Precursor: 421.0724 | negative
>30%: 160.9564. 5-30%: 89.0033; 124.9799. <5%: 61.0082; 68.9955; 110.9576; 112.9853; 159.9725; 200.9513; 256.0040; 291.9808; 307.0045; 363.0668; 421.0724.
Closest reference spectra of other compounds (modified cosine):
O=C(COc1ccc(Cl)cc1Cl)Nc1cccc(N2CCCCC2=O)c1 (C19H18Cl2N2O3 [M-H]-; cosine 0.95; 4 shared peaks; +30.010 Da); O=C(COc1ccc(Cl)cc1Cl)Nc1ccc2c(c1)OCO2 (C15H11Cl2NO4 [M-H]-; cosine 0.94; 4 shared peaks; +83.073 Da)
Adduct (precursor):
[M-H]-
Neutral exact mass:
422.0800
Neutral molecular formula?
C20H20Cl2N2O4
Molecular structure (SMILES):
CN1C(=O)C(C)(C)COc2cc(NC(=O)COc3ccc(Cl)cc3Cl)ccc21
Which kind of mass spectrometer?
Orbitrap ID-X, MSn scans merged into one pseudo-MS2
Collision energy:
stepped or merged NCE 20/30/40/60
